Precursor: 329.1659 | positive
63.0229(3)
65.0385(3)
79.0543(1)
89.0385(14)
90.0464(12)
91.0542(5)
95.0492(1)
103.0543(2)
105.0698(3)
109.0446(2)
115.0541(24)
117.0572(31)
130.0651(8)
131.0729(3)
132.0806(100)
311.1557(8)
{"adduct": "[M+H]+", "formula": "C19H21FN2O2", "smiles": "CC(Cc1ccccc1F)NC(=O)NC1Cc2ccccc2C1O", "name": "rac-1-[1-(2-fluorophenyl)propan-2-yl]-3-[(1R,2R)-1-hydroxy-2,3-dihydro-1H-inden-2-yl]urea", "instrument": "Orbitrap ID-X, MSn scans merged into one pseudo-MS2", "collision_energy": "stepped or merged NCE 15/20/40/60"}
